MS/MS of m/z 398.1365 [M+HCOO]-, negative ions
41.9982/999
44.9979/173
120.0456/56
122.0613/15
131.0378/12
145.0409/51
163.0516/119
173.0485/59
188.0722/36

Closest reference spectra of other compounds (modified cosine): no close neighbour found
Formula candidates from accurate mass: C12H25ClN5O3P (-0.2 ppm), C19H19N3O4 (+2.1 ppm), C11H20F5N3O4 (+2.5 ppm); 32 CHNOPSFCl formulas within 5 ppm
Neutral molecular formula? C19H19N3O4
Annotate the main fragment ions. 188.0722 C11H10NO2-; 173.0485 C10H7NO2-; 163.0516 C8H7N2O2-; 145.0409 C8H5N2O-; 120.0456 C7H6NO-; 41.9982 CNO-
Tentative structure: COc1cccc(N2CC(NC(=O)c3cccc(C(N)=O)c3)CC2=O)c1
Instrument: Orbitrap ID-X
Which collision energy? NCE 60%
